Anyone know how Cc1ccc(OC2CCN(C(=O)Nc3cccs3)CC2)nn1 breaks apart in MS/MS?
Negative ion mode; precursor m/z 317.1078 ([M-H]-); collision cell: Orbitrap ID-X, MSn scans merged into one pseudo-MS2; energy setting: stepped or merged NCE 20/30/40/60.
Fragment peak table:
41.0031=30%;
55.0188=9%;
96.9992=8%;
109.0406=100%;
207.0592=13%;
317.1065=10%
